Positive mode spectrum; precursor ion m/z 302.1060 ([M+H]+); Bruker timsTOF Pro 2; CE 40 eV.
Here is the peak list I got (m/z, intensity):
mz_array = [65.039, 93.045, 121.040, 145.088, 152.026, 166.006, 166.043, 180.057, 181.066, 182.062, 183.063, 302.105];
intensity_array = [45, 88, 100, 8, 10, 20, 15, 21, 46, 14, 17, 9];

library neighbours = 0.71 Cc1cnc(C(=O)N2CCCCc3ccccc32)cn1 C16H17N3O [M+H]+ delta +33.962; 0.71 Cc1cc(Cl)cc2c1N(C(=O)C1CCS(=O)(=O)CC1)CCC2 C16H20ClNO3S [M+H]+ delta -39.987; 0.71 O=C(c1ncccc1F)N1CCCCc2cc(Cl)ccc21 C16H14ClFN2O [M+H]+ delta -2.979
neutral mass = 301.0982
formula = C16H16ClN3O
precursor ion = C16H17ClN3O+
fragments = 180.057 C10H11ClN+, 121.040 C6H5N2O+, 93.045 C5H5N2+
smiles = c12cc(Cl)ccc1N(C(=O)c1ccc(C)nn1)CCCC2
